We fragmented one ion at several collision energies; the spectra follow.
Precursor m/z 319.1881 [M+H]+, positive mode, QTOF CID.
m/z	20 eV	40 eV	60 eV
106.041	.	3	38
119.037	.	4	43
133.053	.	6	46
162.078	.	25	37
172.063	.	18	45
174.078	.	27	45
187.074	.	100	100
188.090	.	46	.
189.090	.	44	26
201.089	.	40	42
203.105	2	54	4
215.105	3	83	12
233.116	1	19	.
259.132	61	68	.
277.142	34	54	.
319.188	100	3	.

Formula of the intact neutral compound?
C15H22N6O2
Structure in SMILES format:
CC(C)OCC1CN(c2ncnc(-n3cccn3)c2N)CCO1
